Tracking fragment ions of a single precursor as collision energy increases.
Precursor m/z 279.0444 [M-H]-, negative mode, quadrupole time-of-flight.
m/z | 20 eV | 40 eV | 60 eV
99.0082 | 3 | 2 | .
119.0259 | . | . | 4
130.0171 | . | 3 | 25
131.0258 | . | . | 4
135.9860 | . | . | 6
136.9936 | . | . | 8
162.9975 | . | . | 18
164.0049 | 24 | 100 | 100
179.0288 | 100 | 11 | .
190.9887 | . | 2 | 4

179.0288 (C8H7N2OS-) is most intense at low collision energy but is overtaken by 164.0049 (C7H4N2OS-) at high collision energy.
formula: C12H12N2O4S
smiles: COc1ccc2nc(NC(=O)CCC(=O)O)sc2c1
name: 3-[(6-methoxy-1,3-benzothiazol-2-yl)carbamoyl]propanoic acid
